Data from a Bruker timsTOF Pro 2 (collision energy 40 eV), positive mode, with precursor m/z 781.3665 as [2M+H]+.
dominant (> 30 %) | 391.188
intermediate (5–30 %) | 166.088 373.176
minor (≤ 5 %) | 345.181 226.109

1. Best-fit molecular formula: C20H26N2O6
2. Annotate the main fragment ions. 391.188 C20H27N2O6+; 373.176 C20H25N2O5+; 345.181 C19H25N2O4+; 226.109 C11H16NO4+; 166.088 C9H12NO2+
3. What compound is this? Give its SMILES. COc1ccc(N2CC(C(=O)NC3CCC(C(=O)O)CC3)CC2=O)cc1OC
